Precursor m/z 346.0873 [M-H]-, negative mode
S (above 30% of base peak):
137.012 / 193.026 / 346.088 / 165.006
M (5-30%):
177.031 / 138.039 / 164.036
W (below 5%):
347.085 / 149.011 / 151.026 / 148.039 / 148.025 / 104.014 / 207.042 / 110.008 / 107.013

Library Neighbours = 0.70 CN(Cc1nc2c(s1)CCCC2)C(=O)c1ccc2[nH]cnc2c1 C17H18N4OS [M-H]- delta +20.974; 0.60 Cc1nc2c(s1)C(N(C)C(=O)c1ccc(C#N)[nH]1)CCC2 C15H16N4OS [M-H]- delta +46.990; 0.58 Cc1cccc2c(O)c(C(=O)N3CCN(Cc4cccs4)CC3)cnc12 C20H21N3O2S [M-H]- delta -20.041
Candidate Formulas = C16H17N3O4S (+1.7 ppm), C17H13N7S (-2.1 ppm), C13H21ClF3NO2S (+3.5 ppm), C8H13F4N7O4 (-5.6 ppm); 85 CHNOPSFCl formulas within 10 ppm
Formula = C16H17N3O4S
Rdbe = 10
Smiles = CN(Cc1nc2c(s1)CCCC2)C(=O)c1ccc(O)c([N+](=O)[O-])c1
Instrument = Bruker timsTOF Pro 2
Collision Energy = 40 eV
Ccs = 189.8
